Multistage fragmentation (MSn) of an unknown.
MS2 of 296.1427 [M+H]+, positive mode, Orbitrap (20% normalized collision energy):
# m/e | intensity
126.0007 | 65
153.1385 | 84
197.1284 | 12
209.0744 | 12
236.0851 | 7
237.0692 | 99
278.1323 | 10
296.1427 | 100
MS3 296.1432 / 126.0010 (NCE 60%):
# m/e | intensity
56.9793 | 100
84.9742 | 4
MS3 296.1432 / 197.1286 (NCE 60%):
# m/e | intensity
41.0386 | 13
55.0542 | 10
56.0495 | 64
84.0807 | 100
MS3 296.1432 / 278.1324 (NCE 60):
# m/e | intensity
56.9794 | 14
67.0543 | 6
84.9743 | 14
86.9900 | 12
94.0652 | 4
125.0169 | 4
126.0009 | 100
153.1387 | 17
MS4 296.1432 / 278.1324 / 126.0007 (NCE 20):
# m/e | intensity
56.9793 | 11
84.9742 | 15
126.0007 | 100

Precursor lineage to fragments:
C14H22N3O2S+, minus C9H18N2O gives C5H4NOS+
C14H22N3O2S+, minus C4H5NS gives C10H17N2O2+
C14H22N3O2S+, minus H2O gives C14H20N3OS+, minus C9H16N2 gives C5H4NOS+
Write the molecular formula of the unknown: C14H21N3O2S
Structure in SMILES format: CCCNC(=O)C1CCCN(C(=O)c2csnc2C)C1
Annotated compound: 1-(3-methyl-1,2-thiazole-4-carbonyl)-N-propylpiperidine-3-carboxamide
